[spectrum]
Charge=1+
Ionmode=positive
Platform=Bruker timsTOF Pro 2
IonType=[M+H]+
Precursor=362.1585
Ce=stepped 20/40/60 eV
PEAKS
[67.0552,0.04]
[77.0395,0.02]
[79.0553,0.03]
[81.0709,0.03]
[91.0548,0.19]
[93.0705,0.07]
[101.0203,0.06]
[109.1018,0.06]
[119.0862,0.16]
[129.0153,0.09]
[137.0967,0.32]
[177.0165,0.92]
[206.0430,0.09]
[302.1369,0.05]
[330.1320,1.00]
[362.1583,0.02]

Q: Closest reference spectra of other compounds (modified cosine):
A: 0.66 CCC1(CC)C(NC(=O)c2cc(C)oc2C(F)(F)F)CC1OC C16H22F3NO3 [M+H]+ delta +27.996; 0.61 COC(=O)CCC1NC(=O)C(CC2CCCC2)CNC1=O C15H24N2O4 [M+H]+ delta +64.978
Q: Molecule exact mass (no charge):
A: 361.1501
Q: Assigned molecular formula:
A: C17H22F3NO4
Q: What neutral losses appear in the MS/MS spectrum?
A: CH4O (methanol) to 330.1320
Q: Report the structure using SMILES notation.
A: COC(=O)C(CNC(=O)c1c(C(F)(F)F)coc1C)CC1CCCC1
